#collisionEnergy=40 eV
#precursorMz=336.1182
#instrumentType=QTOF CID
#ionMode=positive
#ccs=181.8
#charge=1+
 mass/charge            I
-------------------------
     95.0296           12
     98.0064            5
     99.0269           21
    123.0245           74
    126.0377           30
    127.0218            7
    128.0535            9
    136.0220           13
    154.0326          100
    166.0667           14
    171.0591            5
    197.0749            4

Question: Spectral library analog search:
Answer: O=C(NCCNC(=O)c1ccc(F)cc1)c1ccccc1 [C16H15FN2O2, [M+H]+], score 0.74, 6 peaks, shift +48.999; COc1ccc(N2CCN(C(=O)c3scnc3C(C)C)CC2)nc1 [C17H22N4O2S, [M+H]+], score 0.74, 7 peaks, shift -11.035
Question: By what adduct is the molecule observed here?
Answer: [M+H]+
Question: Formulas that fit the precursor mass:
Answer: C16H18FN3O2S (+1.6 ppm), C9H15F2N9OS (+6.2 ppm), C13H22NO7P (-7.4 ppm), C16H15F2N3O3 (+8.3 ppm), C10H19Cl2N9 (-9.3 ppm); 68 CHNOPSFCl formulas within 10 ppm
Question: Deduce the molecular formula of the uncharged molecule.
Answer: C16H18FN3O2S
Question: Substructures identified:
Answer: amide, benzene ring, thiazole, aryl fluoride
Question: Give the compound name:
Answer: 4-fluoro-N-(2-{[4-(propan-2-yl)-1,3-thiazol-5-yl]formamido}ethyl)benzamide
Question: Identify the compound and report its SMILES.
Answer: CC(C)c1ncsc1C(=O)NCCNC(=O)c1ccc(F)cc1
